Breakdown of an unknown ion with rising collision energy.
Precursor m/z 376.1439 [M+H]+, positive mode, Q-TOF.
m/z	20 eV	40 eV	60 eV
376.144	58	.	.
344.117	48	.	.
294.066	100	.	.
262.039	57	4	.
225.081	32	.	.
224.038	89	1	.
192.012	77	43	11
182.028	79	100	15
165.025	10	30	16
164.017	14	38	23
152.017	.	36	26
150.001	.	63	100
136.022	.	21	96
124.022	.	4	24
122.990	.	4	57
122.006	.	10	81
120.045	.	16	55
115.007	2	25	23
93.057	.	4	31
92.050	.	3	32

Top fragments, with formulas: 344.117 C16H18N5O2S+, 294.066 C11H12N5O3S+, 262.039 C10H8N5O2S+, 225.081 C9H13N4OS+, 224.038 C10H10NO3S+, 192.012 C9H6NO2S+, 182.028 C8H8NO2S+, 165.025 C6H5N4S+. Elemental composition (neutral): C17H21N5O3S. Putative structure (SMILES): COC(=O)c1cccc(NC(=O)CSc2nnnn2C2CCCCC2)c1.
